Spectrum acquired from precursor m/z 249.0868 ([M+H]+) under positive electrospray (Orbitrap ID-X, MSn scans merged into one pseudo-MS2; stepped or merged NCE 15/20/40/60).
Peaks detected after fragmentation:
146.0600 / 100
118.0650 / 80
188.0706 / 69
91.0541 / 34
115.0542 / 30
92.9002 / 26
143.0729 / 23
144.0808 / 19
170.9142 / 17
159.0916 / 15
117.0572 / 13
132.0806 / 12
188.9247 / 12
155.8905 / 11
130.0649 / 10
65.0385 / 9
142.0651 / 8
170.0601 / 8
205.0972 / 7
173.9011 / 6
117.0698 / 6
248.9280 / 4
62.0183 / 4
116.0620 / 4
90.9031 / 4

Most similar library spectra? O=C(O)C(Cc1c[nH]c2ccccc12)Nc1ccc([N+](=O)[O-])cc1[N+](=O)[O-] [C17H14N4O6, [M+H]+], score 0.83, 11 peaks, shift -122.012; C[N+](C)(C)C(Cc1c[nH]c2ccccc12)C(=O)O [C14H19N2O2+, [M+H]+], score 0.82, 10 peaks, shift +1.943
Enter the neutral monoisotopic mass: 248.0797
Formula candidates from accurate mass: C10H14F2N2OS (+0.1 ppm), C12H12N2O4 (-0.7 ppm), C9H16ClF3O2 (+1.7 ppm), C7H12F4N2O3 (+4.5 ppm), C13H13FN2S (+4.7 ppm); 9 CHNOPSFCl formulas within 5 ppm
Anyone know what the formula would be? C12H12N2O4
Which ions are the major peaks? 188.0706 C11H10NO2+; 159.0916 C10H11N2+; 146.0600 C9H8NO+; 144.0808 C10H10N+; 143.0729 C10H9N+; 118.0650 C8H8N+; 115.0542 C9H7+; 91.0541 C7H7+
Name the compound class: Imidazolidines
Elucidated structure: O=C(O)CCC1(c2ccccc2)NC(=O)NC1=O
